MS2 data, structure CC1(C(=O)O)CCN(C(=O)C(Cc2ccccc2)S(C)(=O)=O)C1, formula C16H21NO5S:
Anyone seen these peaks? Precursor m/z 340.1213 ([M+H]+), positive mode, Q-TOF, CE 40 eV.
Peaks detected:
84.081 | 100; 132.057 | 52; 145.034 | 39; 83.074 | 22; 128.072 | 18; 160.087 | 17; 103.055 | 15; 144.082 | 14; 91.054 | 14; 131.049 | 12; 112.076 | 11; 133.066 | 10; 216.140 | 10; 217.146 | 10; 82.065 | 9
Ion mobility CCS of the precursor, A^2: 170.1
